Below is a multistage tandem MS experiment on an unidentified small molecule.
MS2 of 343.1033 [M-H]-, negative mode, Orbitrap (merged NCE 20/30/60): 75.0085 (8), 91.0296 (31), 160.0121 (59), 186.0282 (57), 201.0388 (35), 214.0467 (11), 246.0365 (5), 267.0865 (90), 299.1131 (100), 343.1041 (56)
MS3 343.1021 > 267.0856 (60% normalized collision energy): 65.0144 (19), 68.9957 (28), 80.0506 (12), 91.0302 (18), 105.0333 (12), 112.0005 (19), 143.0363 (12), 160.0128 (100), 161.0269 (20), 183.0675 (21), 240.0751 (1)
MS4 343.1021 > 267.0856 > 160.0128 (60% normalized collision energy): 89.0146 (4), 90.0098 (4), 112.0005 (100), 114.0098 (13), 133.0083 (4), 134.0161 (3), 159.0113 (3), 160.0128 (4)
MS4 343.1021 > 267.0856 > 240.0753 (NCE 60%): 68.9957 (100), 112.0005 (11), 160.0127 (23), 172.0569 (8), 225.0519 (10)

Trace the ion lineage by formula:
C14H14F3N4O3- -(C2H4O3)-> C12H10F3N4- -(CHN)-> C11H9F3N3-
1. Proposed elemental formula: C14H15F3N4O3
2. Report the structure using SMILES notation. COCC1(C(=O)O)CCN(c2nccn3nc(C(F)(F)F)cc23)C1
3. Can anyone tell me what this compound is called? 3-(methoxymethyl)-1-[2-(trifluoromethyl)pyrazolo[1,5-a]pyrazin-4-yl]pyrrolidine-3-carboxylic acid
